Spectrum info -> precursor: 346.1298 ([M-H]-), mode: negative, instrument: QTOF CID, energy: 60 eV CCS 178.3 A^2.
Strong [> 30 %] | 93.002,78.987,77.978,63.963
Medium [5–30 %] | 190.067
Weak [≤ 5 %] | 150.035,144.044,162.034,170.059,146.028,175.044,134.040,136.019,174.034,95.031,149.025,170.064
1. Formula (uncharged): C16H23F2NO3S
2. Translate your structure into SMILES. O=S(C)(=O)CCCC(=O)NC(c1ccc(F)cc1F)C(C)(C)C
